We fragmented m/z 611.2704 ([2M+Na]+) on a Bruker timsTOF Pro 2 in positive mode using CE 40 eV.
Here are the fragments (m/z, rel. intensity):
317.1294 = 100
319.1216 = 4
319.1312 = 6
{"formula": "C15H22N2O2S"}
